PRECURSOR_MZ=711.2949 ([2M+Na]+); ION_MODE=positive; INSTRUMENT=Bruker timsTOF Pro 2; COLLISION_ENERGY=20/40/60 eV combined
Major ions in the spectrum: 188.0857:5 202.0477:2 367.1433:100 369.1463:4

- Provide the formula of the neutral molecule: C19H21FN2O3
- Formula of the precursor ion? C38H42F2N4NaO6+
- Tentative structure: c1(F)ccccc1CN(C(=O)c1[nH]c(C)c(C(=O)OC)c1C)C1CC1
